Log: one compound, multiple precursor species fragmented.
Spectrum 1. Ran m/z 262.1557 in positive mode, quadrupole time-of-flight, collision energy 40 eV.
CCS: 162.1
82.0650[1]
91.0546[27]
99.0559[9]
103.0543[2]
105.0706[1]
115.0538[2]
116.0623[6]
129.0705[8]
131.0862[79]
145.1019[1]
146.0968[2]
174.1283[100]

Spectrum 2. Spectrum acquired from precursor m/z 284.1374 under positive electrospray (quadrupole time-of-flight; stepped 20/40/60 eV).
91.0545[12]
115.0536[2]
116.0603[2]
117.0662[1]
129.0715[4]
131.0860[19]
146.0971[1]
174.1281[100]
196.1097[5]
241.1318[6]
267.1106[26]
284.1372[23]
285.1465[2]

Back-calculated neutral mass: 261.1484 from 262.1557 as [M+H]+, 261.1482 from 284.1374 as [M+Na]+.
Q: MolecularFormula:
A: C14H19N3O2
Q: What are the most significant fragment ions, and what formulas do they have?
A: from the [M+H]+ precursor, 174.1283 C12H16N+, 131.0862 C10H11+, 129.0705 C10H9+, 99.0559 C4H7N2O+, 91.0546 C7H7+
Q: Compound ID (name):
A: [2-(3-phenylpyrrolidin-1-yl)propanoyl]urea
Q: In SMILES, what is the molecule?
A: CC(C(=O)NC(N)=O)N1CCC(c2ccccc2)C1
